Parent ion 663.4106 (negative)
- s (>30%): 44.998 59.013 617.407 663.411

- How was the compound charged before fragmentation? [M+HCOO]-
- Which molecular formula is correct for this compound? C36H58O8
- Exercise: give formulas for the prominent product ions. 617.407 C36H57O8-; 59.013 C2H3O2-; 44.998 CHO2-
- Any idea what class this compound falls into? Lipids and lipid-like molecules > Prenol lipids
- Biosynthetic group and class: Terpenoids; Triterpenoids
- Write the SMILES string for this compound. CC1OC(OC2CCC3(C)C(CCC4(C)C3C=CC35OCC6(CCC(C)(C)CC63)C(O)CC45C)C2(C)CO)C(O)C(O)C1O
- Family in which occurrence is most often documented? Apiaceae
- Instrument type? Orbitrap ID-X
- Which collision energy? NCE 20/30/60 merged
